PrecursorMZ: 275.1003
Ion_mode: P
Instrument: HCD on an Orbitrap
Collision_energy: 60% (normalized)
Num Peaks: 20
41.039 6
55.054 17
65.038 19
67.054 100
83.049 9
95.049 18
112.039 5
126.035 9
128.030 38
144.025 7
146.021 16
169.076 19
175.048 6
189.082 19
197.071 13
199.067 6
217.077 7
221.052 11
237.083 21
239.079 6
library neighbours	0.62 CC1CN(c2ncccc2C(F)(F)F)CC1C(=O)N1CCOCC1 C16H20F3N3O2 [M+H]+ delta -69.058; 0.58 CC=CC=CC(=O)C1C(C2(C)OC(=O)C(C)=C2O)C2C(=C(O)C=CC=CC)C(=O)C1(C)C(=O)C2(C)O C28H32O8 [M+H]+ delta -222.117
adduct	[M+H]+
candidate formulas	C7H19N2O7P (+0.1 ppm), C12H13F3N2O2 (+0.4 ppm), C13H17F2O2P (-1.5 ppm), C15H12F2N2O (+4.6 ppm); 15 CHNOPSFCl formulas within 5 ppm
formula	C12H13F3N2O2
precursor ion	C12H14F3N2O2+
smiles	CC1CN(c2ncccc2C(F)(F)F)CC1C(=O)O
